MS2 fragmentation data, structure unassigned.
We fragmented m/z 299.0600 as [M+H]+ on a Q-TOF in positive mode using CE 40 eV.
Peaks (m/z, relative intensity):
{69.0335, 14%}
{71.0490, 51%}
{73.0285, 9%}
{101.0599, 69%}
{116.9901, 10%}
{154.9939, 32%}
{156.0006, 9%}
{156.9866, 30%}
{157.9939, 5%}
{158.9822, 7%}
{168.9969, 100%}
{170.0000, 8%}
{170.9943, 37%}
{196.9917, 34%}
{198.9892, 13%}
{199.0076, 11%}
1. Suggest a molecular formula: C13H12ClFN2O3
2. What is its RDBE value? 8
3. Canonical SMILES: COC1(c2nnc(-c3ccc(F)cc3Cl)o2)CCOC1
